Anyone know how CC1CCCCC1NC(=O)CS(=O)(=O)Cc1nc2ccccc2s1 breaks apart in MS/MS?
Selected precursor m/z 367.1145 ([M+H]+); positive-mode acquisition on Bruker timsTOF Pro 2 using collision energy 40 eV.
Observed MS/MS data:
MZ  Intensity
97.102  9
104.050  3
148.022  100
149.030  71
150.018  5
151.025  4
162.037  10
164.017  3
190.033  30
192.030  2
253.994  12
271.021  4
CCS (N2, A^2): 185.6
